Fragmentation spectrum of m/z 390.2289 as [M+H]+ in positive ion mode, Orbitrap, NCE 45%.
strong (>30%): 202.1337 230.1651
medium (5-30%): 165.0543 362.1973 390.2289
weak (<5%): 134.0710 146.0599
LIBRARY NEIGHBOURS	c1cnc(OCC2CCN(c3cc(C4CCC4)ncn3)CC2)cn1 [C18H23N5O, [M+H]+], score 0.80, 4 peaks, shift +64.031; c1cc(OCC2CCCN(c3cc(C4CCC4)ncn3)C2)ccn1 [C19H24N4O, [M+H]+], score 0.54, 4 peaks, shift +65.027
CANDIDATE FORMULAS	C23H27N5O (+0.2 ppm), C12H32FN7O4S (-1.1 ppm), C20H36FNOS2 (-1.6 ppm), C13H33F2N7S2 (+2.4 ppm), C18H27F4N5 (+3.5 ppm); 24 CHNOPSFCl formulas within 5 ppm
FORMULA	C23H27N5O
FRAGMENTS	362.1973 C21H24N5O+; 230.1651 C14H20N3+; 202.1337 C12H16N3+; 134.0710 C7H8N3+
NEUTRAL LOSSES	C2H4 (ethylene) to 362.1973
RDBE	13
SMILES	Cc1nc2ccccc2c(=O)n1CC1CCN(c2cc(C3CCC3)ncn2)CC1
